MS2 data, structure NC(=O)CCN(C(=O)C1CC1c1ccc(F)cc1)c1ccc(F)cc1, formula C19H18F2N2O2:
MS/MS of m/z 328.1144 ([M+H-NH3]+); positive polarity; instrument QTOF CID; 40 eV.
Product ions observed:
                M/Z  relative abundance
=======================================
           109.0448                   5
           115.0546                  21
           124.0560                   5
           125.0395                   2
           133.0452                   6
           135.0609                  74
           143.0480                   2
           145.0452                 100
           163.0561                  72
           166.0673                   3
           222.0709                   4
